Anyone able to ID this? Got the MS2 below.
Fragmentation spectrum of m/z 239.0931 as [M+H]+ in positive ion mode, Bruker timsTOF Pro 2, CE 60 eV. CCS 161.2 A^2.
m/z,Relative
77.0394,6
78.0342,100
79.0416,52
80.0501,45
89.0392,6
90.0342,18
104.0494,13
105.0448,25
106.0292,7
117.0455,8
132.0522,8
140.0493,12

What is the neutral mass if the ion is [M+H]+? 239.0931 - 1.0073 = 238.0858 Da.
Neutral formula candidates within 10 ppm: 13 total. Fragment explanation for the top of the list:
C13H10N4O +1.5 ppm, 97%
C10H11FN4O2 -3.3 ppm, 93%
C11H15N2O2P -5.4 ppm, 93%
C12H15ClN2O -6.2 ppm, 93%
Record: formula C13H10N4O; mass accuracy +1.5 ppm; RDBE 11; chosen by fragment support.
Fragment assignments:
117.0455 C7H5N2+, loss of C6H6N2O
106.0292 C6H4NO+, loss of C7H7N3
105.0448 C6H5N2+, loss of C7H6N2O
90.0342 C6H4N+, loss of C7H7N3O
80.0501 C5H6N+, loss of C8H5N3O
79.0416 C5H5N+, loss of C8H6N3O
78.0342 C5H4N+, loss of C8H7N3O
77.0394 C6H5+, loss of C7H6N4O; phenyl
Substructure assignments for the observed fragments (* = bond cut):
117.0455 *c1ccc2cn[nH]c2c1
106.0292 *C(=O)c1cccnc1
80.0501 *c1cccnc1
79.0416 *c1cccnc1
Taken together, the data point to N-(1H-indazol-6-yl)pyridine-3-carboxamide (C13H10N4O; O=C(Nc1ccc2cn[nH]c2c1)c1cccnc1).
